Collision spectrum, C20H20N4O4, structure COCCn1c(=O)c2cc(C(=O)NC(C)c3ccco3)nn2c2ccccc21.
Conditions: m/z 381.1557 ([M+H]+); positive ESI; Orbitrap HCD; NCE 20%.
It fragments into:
+++ (over 30%): 288.0981, 287.1141 [C14H15N4O3+], 95.0487 [C6H7O+]
++ (5 to 30%): 313.1297 [C16H17N4O3+], 270.0876 [C14H12N3O3+]
+ (up to 5%): 349.1292 [C19H17N4O3+], 303.1493, 255.0875 [C13H11N4O2+]
